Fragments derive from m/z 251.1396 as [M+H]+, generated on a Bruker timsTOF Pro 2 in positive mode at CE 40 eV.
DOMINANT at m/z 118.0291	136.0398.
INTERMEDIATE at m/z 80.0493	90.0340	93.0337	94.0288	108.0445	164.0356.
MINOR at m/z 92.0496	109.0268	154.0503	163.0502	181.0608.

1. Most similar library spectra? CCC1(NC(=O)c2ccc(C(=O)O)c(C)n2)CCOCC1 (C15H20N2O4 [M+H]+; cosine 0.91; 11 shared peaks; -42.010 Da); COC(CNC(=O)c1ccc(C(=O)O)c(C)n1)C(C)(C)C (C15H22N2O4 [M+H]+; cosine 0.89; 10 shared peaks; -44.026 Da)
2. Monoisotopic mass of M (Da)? 250.1317
3. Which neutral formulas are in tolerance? C10H19FN2O4 (-2.2 ppm), C13H18N2O3 (+2.3 ppm), C11H15FN6 (-7.6 ppm); 10 CHNOPSFCl formulas within 10 ppm
4. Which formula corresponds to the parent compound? C13H18N2O3
5. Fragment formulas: 136.0398 C7H6NO2+, 118.0291 C7H4NO+, 108.0445 C6H6NO+, 90.0340 C6H4N+, 80.0493 C5H6N+
6. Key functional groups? carboxylic acid; amide; pyridine
7. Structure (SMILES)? Cc1nc(C(=O)NC(C)C(C)C)ccc1C(=O)O
